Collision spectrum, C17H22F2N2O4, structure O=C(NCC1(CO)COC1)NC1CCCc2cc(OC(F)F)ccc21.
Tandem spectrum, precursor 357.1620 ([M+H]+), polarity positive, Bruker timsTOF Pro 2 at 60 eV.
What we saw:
# m/e | height (%)
91.055 | 7
107.050 | 15
109.045 | 12
119.086 | 12
127.055 | 9
128.063 | 19
129.071 | 29
132.057 | 11
147.081 | 100
149.077 | 7
157.047 | 7
197.078 | 23
Collision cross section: 178.5
